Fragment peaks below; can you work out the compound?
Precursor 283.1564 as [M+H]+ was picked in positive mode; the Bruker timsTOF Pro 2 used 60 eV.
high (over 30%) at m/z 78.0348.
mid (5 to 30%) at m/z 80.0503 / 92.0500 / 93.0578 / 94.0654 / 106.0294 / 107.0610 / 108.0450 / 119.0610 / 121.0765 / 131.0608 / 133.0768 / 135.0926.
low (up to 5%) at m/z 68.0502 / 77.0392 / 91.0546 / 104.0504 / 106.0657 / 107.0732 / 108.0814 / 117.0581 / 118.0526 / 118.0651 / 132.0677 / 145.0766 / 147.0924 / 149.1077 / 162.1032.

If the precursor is [M+H]+, then M = 283.1564 - 1.0073 = 282.1491 Da.
10 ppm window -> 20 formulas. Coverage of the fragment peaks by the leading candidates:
C13H19FN4O2 -0.3 ppm, 98%
C14H23N2O2P -2.1 ppm, 97%
C16H18N4O +3.8 ppm, 97%
Coverage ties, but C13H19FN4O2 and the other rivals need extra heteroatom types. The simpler C16H18N4O is right (+3.8 ppm; RDBE 10).
Reading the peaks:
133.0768 C8H9N2+, loss of C8H10N2O
121.0765 C7H9N2+, loss of C9H10N2O
119.0610 C7H7N2+, loss of C9H12N2O
108.0450 C6H6NO+, loss of C10H13N3
106.0294 C6H4NO+, loss of C10H15N3
93.0578 C6H7N+, loss of C10H12N3O
92.0500 C6H6N+, loss of C10H13N3O
80.0503 C5H6N+, loss of C11H13N3O
78.0348 C5H4N+, loss of C11H15N3O
Structural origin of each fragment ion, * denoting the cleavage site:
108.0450 *C(=O)c1cccnc1
106.0294 *C(=O)c1cccnc1
93.0578 *c1cnccc1C
92.0500 *c1cnccc1C
Annotated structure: 1-(4-methylpyridin-3-yl)-4-(pyridine-3-carbonyl)piperazine (C16H18N4O), Cc1ccncc1N1CCN(C(=O)c2cccnc2)CC1
